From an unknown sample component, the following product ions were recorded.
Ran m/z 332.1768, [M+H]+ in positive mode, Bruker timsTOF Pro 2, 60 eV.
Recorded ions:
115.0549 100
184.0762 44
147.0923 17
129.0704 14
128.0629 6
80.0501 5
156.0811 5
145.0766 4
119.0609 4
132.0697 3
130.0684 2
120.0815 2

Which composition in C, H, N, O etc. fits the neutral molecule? C21H21N3O
What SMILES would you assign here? Cn1c(C(=O)N2CCCC2c2ccncc2)ccc1-c1ccccc1
Putative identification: 4-[1-(1-methyl-5-phenyl-1H-pyrrole-2-carbonyl)pyrrolidin-2-yl]pyridine
